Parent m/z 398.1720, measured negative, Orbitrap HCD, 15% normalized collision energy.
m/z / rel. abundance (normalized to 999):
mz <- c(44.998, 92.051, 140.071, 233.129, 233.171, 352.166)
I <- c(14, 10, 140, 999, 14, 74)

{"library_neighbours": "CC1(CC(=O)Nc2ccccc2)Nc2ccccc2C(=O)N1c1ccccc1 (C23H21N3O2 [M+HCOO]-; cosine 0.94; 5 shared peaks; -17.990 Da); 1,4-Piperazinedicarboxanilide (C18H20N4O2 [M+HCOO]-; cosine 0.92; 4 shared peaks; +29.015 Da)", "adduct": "[M+HCOO]-", "neutral_mass": "353.1739", "candidate_formulas": "C12H24F5N3O3 (0.0 ppm), C20H23N3O3 (-0.4 ppm), C12H25ClFN7O2 (-1.2 ppm), C16H27F3NO2P (+1.8 ppm); 22 CHNOPSFCl formulas within 5 ppm", "formula": "C20H23N3O3", "precursor_ion": "C21H24N3O5-", "smiles": "O=C(Nc1ccccc1)NC1CCCC(OC(=O)Nc2ccccc2)C1"}
